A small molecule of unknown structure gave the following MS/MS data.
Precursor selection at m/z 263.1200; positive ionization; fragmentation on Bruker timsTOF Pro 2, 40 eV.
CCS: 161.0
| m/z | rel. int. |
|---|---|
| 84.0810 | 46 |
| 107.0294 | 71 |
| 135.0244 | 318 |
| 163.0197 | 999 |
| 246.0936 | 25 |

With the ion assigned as [M+H]+, the free molecule has mass 263.1200 - 1.0073 = 262.1127.
Got 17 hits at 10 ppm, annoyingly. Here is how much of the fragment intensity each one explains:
C7H15FN8S +1.1 ppm, 100%
C14H15FN2O2 +3.7 ppm, 100%
C17H14N2O +8.1 ppm, 95%
Spectrum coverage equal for C14H15FN2O2 and C7H15FN8S. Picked C14H15FN2O2, +3.7 ppm, RDBE 8.
Fragments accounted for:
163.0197 C9H4FO2+, loss of C5H12N2
135.0244 C8H4FO+, loss of C6H12N2O
107.0294 C7H4F+, loss of C7H12N2O2
84.0810 C5H10N+, loss of C9H6FNO2
Substructure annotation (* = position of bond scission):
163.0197 *C(=O)c1ccc(F)c2occc12
135.0244 *c1ccc(F)c2occc12
84.0810 *CC1CCCN1
Identification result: 7-fluoro-N-[(pyrrolidin-2-yl)methyl]-1-benzofuran-4-carboxamide (C14H15FN2O2) with SMILES O=C(NCC1CCCN1)c1ccc(F)c2occc12.
